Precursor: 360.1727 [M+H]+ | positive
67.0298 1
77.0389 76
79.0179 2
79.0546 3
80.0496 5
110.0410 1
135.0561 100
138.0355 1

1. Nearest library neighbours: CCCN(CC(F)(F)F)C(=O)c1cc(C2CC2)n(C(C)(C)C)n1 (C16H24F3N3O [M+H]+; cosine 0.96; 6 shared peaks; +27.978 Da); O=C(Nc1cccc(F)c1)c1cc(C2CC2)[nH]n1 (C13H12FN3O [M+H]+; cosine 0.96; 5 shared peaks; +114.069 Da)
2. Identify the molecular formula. C19H22FN3O3
3. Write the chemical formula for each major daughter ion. 77.0389 C6H5+
4. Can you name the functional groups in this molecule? ester; amide; methoxy; benzene ring; pyrazole; aryl fluoride
5. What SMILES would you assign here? COC(=O)c1ccc(F)c(NC(=O)c2cc(C3CC3)n(C(C)(C)C)n2)c1
6. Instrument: Bruker timsTOF Pro 2
7. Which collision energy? 60 eV
8. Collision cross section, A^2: 193.1
